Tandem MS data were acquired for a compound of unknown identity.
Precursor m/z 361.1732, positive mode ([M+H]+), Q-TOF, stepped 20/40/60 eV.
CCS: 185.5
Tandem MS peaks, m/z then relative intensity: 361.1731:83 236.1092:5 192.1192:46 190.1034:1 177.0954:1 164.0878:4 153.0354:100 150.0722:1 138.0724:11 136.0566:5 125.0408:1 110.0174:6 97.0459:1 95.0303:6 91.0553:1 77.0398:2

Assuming [M+H]+, what neutral mass results? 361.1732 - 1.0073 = 360.1659 Da.
For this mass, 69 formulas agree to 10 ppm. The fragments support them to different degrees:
C17H23F3N2O3 -0.4 ppm, 100%
C13H22F2N8S +0.8 ppm, 100%
C20H22F2N2O2 +2.7 ppm, 100%
C12H21FN8O4 -2.9 ppm, 100%
C14H24F4N2O4 -3.6 ppm, 100%
C20H22F2N2O2 and C17H23F3N2O3 tie on the fragments. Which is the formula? C20H22F2N2O2 (+2.7 ppm, RDBE 10).
Explained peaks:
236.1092 C13H15FNO2+, loss of C7H8FN
153.0354 C8H6FO2+, loss of C12H17FN2
Assign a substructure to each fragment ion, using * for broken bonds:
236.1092 *CCC(CC*)NC(=O)c1ccc(OC)cc1F
153.0354 *C(=O)c1ccc(OC)cc1F
All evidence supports C20H22F2N2O2 with the connectivity c1c(C)ccc(F)c1N1CCC(NC(=O)c2ccc(OC)cc2F)CC1.
